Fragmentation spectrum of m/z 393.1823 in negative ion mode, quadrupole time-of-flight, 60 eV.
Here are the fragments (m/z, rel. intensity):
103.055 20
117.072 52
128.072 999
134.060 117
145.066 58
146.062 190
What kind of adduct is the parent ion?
[M-H]-
Suggest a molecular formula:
C23H26N2O4
2D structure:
c1cccc(C(CC(=O)NC2(CC(=O)O)CCC2)NC(=O)c2ccc(C)cc2)c1
Which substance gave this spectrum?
2-(1-{3-[(4-methylphenyl)formamido]-3-phenylpropanamido}cyclobutyl)acetic acid
